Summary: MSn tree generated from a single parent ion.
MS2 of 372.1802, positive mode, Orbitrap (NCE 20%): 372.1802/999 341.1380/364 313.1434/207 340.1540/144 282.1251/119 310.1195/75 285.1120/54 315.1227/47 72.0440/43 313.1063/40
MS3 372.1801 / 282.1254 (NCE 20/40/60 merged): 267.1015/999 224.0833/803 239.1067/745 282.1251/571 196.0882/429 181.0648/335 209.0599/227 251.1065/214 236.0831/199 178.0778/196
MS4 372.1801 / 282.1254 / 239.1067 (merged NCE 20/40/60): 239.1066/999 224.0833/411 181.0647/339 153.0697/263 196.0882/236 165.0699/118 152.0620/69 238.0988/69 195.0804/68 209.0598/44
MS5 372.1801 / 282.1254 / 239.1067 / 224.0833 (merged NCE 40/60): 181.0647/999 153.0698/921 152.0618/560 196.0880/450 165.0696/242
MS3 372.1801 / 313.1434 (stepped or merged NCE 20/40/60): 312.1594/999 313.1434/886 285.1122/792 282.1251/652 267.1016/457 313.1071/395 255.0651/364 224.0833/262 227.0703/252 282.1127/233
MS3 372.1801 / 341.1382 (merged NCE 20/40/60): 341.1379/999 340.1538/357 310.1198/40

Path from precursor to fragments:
C21H26NO5+, minus C3H8NO2 gives C18H18O3+, minus C2H3O gives C16H15O2+, minus CH3 gives C15H12O2+
C21H26NO5+, minus C2H5NO gives C19H21O4+
C21H26NO5+, minus CH5N gives C20H21O5+
Which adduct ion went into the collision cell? [M+H]+
Top-ranked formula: C21H25NO5
How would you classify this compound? Hydrocarbon derivatives / Tropones
What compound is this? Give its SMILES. CNC1CCc2cc(OC)c(OC)c(OC)c2-c2ccc(OC)c(=O)cc21
Known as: Demecolcine
